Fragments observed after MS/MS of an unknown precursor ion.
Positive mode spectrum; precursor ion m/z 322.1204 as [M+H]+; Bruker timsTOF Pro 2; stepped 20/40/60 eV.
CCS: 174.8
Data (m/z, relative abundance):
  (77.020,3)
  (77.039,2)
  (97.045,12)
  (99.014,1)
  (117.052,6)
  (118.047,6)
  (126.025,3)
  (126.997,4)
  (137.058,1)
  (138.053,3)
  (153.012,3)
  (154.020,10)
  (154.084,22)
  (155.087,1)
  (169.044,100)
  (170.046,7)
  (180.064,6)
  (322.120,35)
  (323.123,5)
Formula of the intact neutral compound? C13H18F3N3OS. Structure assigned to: N-[5-(propan-2-yl)-1,3-thiazol-2-yl]-4-(trifluoromethyl)piperidine-1-carboxamide. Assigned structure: CC(C)c1cnc(NC(=O)N2CCC(C(F)(F)F)CC2)s1.
